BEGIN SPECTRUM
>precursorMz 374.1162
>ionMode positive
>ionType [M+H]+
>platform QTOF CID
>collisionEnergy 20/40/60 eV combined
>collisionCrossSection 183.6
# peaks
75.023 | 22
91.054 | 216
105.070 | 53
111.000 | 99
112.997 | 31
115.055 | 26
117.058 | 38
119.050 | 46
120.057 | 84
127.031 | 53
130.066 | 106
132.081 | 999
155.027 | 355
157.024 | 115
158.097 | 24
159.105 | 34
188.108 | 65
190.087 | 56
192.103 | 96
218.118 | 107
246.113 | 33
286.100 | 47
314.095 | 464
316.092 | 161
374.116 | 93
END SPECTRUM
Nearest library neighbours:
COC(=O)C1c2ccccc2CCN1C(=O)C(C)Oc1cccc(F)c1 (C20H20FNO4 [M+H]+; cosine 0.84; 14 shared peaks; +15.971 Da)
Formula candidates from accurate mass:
C20H20ClNO4 (+2.2 ppm), C9H18F6N5O2P (-3.5 ppm), C10H19Cl2F2N9 (-5.2 ppm), C17H24ClNO4S (-6.8 ppm), C12H21ClFN3O7 (+10.0 ppm); 117 CHNOPSFCl formulas within 10 ppm
Write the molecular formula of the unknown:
C20H20ClNO4
Fragment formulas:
314.095 C18H17ClNO2+; 218.118 C13H16NO2+; 155.027 C8H8ClO+; 132.081 C9H10N+; 91.054 C7H7+
What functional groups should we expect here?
ester, amide, methoxy, benzene ring, aryl chloride
Can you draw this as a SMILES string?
COC(=O)C1c2ccccc2CCN1C(=O)C(C)Oc1ccccc1Cl
